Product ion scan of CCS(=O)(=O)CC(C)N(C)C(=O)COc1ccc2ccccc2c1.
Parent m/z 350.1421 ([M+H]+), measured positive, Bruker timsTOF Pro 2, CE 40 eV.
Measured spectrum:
<mz>77.0069 79.0227 113.0845 127.0552 129.0707 135.0481 157.0655 178.0904</mz>
<intensity>12 16 26 98 100 34 97 70</intensity>
Collision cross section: 184.4
